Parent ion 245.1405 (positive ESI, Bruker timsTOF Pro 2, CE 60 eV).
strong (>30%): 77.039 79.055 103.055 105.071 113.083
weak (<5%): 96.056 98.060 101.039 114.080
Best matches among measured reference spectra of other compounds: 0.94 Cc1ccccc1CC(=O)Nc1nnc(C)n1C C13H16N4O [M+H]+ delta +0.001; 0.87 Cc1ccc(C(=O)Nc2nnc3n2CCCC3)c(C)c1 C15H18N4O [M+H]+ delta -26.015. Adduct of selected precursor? [M+H]+. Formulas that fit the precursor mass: C13H16N4O (+3.3 ppm), C11H21N2O2P (-3.4 ppm), C7H18F2N4O3 (-6.0 ppm), C12H20O5 (+8.8 ppm); 9 CHNOPSFCl formulas within 10 ppm. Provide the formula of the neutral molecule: C13H16N4O. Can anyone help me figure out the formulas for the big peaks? 113.083 C4H9N4+, 105.071 C8H9+, 77.039 C6H5+. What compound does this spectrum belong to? N-(4,5-dimethyl-4H-1,2,4-triazol-3-yl)-2-phenylpropanamide. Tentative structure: Cc1nnc(NC(=O)C(C)c2ccccc2)n1C.
